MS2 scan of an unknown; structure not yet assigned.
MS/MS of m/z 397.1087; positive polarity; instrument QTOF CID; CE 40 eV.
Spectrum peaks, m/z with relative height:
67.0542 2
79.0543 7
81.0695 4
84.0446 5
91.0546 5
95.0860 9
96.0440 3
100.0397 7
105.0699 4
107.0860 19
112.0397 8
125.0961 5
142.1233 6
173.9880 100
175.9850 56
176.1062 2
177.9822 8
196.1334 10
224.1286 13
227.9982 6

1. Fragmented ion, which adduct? [M+H]+
2. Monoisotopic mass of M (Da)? 396.1007
3. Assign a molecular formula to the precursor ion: C19H23Cl2N2O3+
4. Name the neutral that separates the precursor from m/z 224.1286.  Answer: C7H5Cl2N
5. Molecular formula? C19H22Cl2N2O3
6. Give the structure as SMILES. O=C(C1CC(=O)N(c2cc(Cl)cc(Cl)c2)C1)N1CC(C2CCOCC2)C1
